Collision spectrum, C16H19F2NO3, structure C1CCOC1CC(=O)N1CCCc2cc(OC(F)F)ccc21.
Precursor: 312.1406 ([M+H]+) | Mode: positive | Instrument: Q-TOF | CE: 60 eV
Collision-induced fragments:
peakList = {172.0575: 100, 148.0401: 53, 122.0609: 45, 130.0659: 40, 198.0368: 24, 158.0614: 14, 103.0552: 14, 148.0759: 13, 71.0503: 12, 133.0505: 11, 198.0732: 9, 116.0504: 8}
Ion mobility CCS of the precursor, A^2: 171.0
